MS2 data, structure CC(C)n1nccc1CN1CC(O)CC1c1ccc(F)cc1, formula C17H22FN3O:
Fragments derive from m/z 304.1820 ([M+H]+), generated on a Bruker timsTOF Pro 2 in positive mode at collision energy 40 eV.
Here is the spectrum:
#MZ,int
81.045,1.00
109.045,0.02
123.092,0.21
